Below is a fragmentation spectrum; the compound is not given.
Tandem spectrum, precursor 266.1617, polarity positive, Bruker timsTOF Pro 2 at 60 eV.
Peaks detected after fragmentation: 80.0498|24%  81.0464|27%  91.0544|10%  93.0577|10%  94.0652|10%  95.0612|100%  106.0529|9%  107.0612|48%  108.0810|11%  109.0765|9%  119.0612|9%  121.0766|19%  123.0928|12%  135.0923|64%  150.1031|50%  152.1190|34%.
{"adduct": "[M+H]+", "formula": "C12H19N5O2", "smiles": "CNC(=O)NCC(=O)N1CCC(c2cnc[nH]2)CC1"}
